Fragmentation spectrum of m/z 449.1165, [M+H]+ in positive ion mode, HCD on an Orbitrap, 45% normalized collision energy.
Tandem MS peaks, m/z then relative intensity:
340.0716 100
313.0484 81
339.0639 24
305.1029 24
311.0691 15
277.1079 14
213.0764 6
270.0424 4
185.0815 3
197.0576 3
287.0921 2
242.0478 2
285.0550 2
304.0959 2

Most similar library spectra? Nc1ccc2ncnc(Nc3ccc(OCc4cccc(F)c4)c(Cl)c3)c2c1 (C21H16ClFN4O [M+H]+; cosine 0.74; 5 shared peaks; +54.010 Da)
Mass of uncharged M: 448.1102
Which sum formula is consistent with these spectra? C24H18ClFN4O2
Which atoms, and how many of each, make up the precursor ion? C24H19ClFN4O2+
Which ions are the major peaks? 340.0716 C17H13ClN4O2+, 339.0639 C17H12ClN4O2+, 313.0484 C15H10ClN4O2+, 311.0691 C16H12ClN4O+, 305.1029 C17H13N4O2+
Which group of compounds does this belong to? Diazanaphthalenes / Benzodiazines
Putative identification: Allitinib
Suggested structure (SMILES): C=CC(=O)Nc1ccc2ncnc(Nc3ccc(OCc4cccc(F)c4)c(Cl)c3)c2c1
